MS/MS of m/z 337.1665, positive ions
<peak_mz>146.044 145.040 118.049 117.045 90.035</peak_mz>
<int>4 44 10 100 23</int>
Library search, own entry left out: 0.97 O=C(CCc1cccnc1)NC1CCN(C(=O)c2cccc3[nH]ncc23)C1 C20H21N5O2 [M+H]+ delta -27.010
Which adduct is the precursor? [M+H]+
Candidate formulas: C19H20N4O2 (+1.8 ppm), C9H18F2N10O2 (+3.0 ppm), C17H25N2O3P (-3.1 ppm); 44 CHNOPSFCl formulas within 10 ppm
Candidate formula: C19H20N4O2
What's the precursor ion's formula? C19H21N4O2+
Annotated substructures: amide, methoxy, aniline nitrogen, benzene ring, piperazine, imidazole
Structure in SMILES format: COc1cccc(N2CCN(C(=O)c3ccc4[nH]cnc4c3)CC2)c1
Instrument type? Bruker timsTOF Pro 2
CE: 60 eV
Collision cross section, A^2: 187.7
